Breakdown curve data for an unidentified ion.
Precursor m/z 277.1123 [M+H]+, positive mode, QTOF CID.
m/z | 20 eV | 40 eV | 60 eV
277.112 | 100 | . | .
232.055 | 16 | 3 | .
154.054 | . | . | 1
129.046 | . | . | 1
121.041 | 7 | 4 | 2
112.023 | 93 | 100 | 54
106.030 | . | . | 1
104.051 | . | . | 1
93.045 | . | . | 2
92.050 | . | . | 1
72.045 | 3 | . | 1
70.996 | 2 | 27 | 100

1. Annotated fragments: 232.055 C11H10N3OS+; 112.023 C5H6NS+
2. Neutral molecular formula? C13H16N4OS
3. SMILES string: Cc1nc(CNc2ccc(C(=O)N(C)C)cn2)cs1
